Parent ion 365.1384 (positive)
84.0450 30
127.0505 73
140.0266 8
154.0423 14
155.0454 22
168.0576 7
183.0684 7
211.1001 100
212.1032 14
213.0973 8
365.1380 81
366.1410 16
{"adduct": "[M+H]+", "candidate_formulas": "C14H24N2O7S (+1.9 ppm), C17H21ClN4O3 (+2.5 ppm), C14H24F4O4S (-5.5 ppm), C12H19ClF2N8O (-7.5 ppm), C22H21ClN2O (-8.6 ppm); 112 CHNOPSFCl formulas within 10 ppm", "formula": "C17H21ClN4O3", "fragments": "211.1001 C11H16ClN2+; 127.0505 C5H7N2O2+; 84.0450 C4H6NO+", "smiles": "O=C1CCN(CC(=O)N2CCCN(c3ccccc3Cl)CC2)C(=O)N1", "name": "1-{2-[4-(2-chlorophenyl)-1,4-diazepan-1-yl]-2-oxoethyl}-1,3-diazinane-2,4-dione", "instrument": "Bruker timsTOF Pro 2", "collision_energy": "20/40/60 eV combined", "ccs": "178.7"}
